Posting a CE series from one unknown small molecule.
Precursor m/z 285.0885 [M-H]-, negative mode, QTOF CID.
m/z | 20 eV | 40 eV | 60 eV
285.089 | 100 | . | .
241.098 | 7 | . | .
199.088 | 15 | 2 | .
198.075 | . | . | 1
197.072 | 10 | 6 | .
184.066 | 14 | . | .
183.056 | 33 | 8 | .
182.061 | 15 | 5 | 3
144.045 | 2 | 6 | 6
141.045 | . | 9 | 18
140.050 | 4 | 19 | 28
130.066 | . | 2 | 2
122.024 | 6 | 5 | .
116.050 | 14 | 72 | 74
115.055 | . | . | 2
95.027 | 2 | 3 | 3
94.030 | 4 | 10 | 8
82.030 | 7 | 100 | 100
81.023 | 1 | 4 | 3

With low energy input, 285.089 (C15H13N2O4-) is the prominent product ion; with high energy input, 82.030 (C4H4NO-) is.
{"fragments": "199.088 C12H11N2O-, 197.072 C12H9N2O-, 140.050 C10H6N-, 116.050 C8H6N-, 94.030 C5H4NO-, 82.030 C4H4NO-", "formula": "C15H14N2O4", "smiles": "C1c2cc(C(=O)O)ccc2CN1C(=O)Cc1cc(C)on1", "name": "2-[2-(5-methyl-1,2-oxazol-3-yl)acetyl]-2,3-dihydro-1H-isoindole-5-carboxylic acid"}
